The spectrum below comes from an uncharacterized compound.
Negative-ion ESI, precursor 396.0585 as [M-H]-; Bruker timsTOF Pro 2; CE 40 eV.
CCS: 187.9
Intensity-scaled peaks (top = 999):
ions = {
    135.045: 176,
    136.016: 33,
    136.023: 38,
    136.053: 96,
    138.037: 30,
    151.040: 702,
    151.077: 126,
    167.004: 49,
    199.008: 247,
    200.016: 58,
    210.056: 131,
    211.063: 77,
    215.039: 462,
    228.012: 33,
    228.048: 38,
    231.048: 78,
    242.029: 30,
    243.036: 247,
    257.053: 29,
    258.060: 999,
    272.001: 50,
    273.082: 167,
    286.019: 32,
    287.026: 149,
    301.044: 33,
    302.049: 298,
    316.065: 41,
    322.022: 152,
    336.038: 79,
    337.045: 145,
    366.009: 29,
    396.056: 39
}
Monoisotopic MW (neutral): 397.0654
Which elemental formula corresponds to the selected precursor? C17H18NO6S2-
Which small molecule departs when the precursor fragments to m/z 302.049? C2H6O2S
Molecular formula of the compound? C17H19NO6S2
RDBE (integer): 9
Which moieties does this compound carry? carboxylic acid, methoxy, aniline nitrogen, sulfonamide, thioether, benzene ring
Write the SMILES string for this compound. O(C)c1cc(S(=O)(=O)Nc2ccc(C(=O)O)cc2SC)c(C)cc1OC
